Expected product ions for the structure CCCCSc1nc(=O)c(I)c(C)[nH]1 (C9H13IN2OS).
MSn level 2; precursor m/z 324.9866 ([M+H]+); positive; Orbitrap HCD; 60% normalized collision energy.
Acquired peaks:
mass/charge,Int.,assignment
41.039,0.17,C3H5+
54.034,0.11,
55.042,0.23,
57.070,0.27,C4H9+
59.990,0.16,
67.018,0.07,
83.036,0.96,
85.969,0.21,
96.998,0.18,
114.025,0.44,C4H6N2S+
142.020,0.15,C5H6N2OS+
170.876,0.08,
209.941,0.94,
223.903,0.08,
251.898,1.00,C5H3INOS+
268.924,0.81,C5H6IN2OS+
